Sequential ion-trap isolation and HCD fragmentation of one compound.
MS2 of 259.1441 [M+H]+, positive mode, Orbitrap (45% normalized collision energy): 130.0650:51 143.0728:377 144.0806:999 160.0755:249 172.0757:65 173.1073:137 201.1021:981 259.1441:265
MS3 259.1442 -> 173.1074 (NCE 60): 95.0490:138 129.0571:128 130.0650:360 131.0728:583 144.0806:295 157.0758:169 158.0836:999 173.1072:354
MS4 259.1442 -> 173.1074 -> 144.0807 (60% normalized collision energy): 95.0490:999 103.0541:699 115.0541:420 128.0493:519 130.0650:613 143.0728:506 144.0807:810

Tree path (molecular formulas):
C15H19N2O2+ -(C4H6O2)-> C11H13N2+ -(CH3N)-> C10H10N+
formula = C15H18N2O2
smiles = Cc1cc(C(=O)N(C)C(C)CO)c2ccccc2n1
